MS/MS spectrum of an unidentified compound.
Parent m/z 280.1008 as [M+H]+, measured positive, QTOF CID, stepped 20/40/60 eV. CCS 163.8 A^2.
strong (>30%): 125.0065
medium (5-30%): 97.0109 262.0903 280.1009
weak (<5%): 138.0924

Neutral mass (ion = [M+H]+): 280.1008 - 1.0073 = 279.0935 Da.
formula_candidates=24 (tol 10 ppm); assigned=C14H17NO3S; error=+2.2 ppm; rdbe=7
Interpreting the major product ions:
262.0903 C14H16NO2S+, loss of water (H2O)
125.0065 C6H5OS+, loss of C8H13NO2
97.0109 C5H5S+, loss of C9H13NO3
Fragment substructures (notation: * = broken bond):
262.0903 *C(=O)C1CC12CCN(C(=O)c1cscc1C)CC2
125.0065 *C(=O)c1cscc1C
97.0109 *c1cscc1C
Our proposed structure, Cc1cscc1C(=O)N1CCC2(CC1)CC2C(=O)O, matches the formula C14H17NO3S.
